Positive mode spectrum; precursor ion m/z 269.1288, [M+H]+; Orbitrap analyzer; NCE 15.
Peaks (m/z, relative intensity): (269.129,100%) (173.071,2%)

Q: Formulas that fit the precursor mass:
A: C16H16N2O2 (+1.3 ppm), C11H19F3N2S (-2.2 ppm), C10H22Cl2N4 (-2.3 ppm), C8H20N4O4S (+3.7 ppm); 11 CHNOPSFCl formulas within 5 ppm
Q: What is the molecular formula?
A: C16H16N2O2
Q: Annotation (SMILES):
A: O=C(NC1C=CC(CO)C1)c1cccc2cnccc12
